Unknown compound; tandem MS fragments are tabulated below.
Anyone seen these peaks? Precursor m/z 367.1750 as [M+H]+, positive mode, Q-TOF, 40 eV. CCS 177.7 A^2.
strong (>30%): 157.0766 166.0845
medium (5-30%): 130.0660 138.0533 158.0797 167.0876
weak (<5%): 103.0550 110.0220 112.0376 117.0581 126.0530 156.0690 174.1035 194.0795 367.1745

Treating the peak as [M+H]+ leaves a neutral of 367.1750 - 1.0073 = 366.1677 Da.
Accurate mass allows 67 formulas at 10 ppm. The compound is C18H21F3N4O (+2.7 ppm, 9 rings plus double bonds).
Which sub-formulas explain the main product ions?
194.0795 C8H11F3NO+, loss of C10H11N3
166.0845 C7H11F3N+, loss of C11H11N3O
157.0766 C10H9N2+, loss of C8H13F3N2O
138.0533 C5H7F3N+, loss of C13H15N3O
Portions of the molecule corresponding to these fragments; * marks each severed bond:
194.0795 *C(=O)C1CCCN(CC(F)(F)F)C1
166.0845 *C1CCCN(CC(F)(F)F)C1
157.0766 *Cc1ccccc1-n1cccn1
Record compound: N-{[2-(1H-pyrazol-1-yl)phenyl]methyl}-1-(2,2,2-trifluoroethyl)piperidine-3-carboxamide [C18H21F3N4O] O=C(NCc1ccccc1-n1cccn1)C1CCCN(CC(F)(F)F)C1
